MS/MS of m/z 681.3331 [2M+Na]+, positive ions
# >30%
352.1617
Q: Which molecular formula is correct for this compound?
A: C16H22F3N3O
Q: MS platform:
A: Bruker timsTOF Pro 2
Q: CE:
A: 60 eV
Q: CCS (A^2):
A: 245.2
